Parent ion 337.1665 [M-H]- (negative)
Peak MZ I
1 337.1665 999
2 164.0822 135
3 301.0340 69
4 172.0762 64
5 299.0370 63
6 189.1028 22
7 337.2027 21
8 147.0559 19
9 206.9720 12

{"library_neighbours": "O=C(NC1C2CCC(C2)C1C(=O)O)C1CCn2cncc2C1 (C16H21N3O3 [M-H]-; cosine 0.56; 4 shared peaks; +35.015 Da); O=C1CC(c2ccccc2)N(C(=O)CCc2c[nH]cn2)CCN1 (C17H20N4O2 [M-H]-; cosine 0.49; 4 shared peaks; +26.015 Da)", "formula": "C19H22N4O2", "smiles": "O=C(NC(CO)Cc1c[nH]c2ccccc12)C1CCc2nccn2C1", "instrument": "Orbitrap ID-X", "collision_energy": "NCE 20%"}
